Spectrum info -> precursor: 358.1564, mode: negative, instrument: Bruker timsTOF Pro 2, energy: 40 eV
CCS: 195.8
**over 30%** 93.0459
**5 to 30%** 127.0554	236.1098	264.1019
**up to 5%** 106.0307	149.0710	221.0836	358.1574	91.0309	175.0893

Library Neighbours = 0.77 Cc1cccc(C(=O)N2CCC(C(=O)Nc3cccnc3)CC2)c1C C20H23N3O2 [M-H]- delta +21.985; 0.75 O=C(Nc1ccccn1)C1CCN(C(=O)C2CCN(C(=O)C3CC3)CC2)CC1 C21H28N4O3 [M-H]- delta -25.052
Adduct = [M-H]-
Candidate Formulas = C15H26F4NO2P (-0.1 ppm), C22H21N3O2 (+0.8 ppm), C14H31ClNO5P (+2.3 ppm), C17H21F4N3O (+4.5 ppm), C13H24F3N3O5 (-8.7 ppm); 65 CHNOPSFCl formulas within 10 ppm
Formula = C22H21N3O2
Smiles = O=C(Nc1ccccn1)C1CCCN(C(=O)c2cccc3ccccc23)C1
